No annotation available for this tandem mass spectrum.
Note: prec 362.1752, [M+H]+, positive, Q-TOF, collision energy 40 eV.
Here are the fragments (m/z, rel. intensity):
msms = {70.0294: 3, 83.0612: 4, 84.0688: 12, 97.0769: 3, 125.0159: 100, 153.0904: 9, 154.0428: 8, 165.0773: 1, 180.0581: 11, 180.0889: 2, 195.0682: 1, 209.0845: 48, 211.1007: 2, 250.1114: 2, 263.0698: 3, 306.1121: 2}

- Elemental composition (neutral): C18H24ClN5O
- Structure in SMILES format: CC(C)(C)n1cc(C(=O)N2CCN(Cc3cccc(Cl)c3)CC2)nn1
